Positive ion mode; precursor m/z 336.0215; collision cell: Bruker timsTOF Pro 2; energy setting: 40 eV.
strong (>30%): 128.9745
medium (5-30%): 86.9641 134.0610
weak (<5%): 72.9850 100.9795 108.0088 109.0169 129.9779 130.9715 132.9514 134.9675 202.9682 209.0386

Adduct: [M+H]+
Neutral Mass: 335.0131
Precursor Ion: C14H11ClN3O3S+
Fragments: 128.9745 C5H2ClO2+, 108.0088 C5H2NO2+
Formula: C14H10ClN3O3S
Rdbe: 11
Groups: amide; methoxy; benzene ring; furan; aryl chloride
Smiles: COc1ccc(-c2nsc(NC(=O)c3ccoc3Cl)n2)cc1
